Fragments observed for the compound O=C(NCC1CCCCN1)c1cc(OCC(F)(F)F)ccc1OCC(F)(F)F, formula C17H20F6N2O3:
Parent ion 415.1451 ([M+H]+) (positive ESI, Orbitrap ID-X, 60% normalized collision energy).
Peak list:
strong (>30%): 44.0495 [C2H6N+] 79.0541 [C6H7+] 81.0697 [C6H9+] 98.0963 [C6H12N+] 209.0220 232.0966 [C13H14NO3+] 236.0288 301.0292 [C11H7F6O3+]
